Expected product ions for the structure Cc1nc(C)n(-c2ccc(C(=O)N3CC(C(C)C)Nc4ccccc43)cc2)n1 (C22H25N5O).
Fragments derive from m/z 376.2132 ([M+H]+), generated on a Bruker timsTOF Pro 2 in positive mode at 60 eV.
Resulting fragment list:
173.0958	100
131.0613	16
172.0877	11
133.0769	10
132.0689	10
159.0567	10
332.1511	6
316.1555	4
104.0502	4
291.1263	4
119.0616	3
145.0772	3
318.1351	3
263.1298	3
92.0502	3
105.0580	2
Collision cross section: 202.8
